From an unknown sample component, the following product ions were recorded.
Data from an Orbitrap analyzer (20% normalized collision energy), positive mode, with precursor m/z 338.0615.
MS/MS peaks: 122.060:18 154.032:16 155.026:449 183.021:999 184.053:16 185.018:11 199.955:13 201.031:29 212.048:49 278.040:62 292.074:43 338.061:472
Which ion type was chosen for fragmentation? [M+H]+. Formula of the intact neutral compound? C16H16ClNO3S. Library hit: clopidogrel thiolactone. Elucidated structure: C1CN(C(C(=O)OC)c2ccccc2Cl)CC2=CC(=O)SC12.
